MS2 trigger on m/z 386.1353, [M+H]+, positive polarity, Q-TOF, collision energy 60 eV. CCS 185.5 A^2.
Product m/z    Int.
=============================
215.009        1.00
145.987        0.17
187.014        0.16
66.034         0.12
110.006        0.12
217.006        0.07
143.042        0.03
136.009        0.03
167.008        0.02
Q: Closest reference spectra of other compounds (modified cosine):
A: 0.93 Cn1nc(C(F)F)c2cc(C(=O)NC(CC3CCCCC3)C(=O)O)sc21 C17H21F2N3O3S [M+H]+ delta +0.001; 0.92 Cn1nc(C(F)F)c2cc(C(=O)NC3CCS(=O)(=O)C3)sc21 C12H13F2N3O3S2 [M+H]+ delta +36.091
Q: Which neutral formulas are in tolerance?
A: C13H24ClF4NO5 (+0.3 ppm), C17H21F2N3O3S (+2.2 ppm), C13H28N3O4PS2 (+5.6 ppm), C12H25ClF4N3O2P (-7.5 ppm), C16H29Cl2NO3S (+9.1 ppm); 118 CHNOPSFCl formulas within 10 ppm
Q: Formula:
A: C17H21F2N3O3S
Q: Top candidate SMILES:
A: Cn1nc(C(F)F)c2cc(C(=O)N3CCOCC4(CCOCC4)C3)sc21
